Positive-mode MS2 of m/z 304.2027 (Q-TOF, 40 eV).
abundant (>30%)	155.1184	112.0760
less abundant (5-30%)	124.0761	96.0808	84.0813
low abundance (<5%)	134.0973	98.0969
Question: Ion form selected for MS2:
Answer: [M+H]+
Question: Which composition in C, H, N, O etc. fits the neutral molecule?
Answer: C17H25N3O2
Question: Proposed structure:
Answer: c1cc(CC)cc(NC(=O)CN2CCCC(C(=O)NC)C2)c1
